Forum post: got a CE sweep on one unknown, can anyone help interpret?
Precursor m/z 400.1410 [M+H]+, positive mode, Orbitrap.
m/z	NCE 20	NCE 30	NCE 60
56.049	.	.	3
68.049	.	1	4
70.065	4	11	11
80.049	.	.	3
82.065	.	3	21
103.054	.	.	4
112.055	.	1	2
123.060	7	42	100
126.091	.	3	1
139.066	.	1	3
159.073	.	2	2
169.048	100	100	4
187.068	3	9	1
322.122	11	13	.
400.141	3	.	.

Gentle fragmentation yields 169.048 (C9H10FS+) as the main ion, while stronger fragmentation makes 123.060 (C8H8F+) the main ion.
Fragment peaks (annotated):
169.048 C9H10FS+; 123.060 C8H8F+; 70.065 C4H8N+
Empirical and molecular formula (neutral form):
C17H20F3N5OS
Please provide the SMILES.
CSCc1cc(F)ccc1CNC(=O)c1nnn(C2CCNC2)c1C(F)F
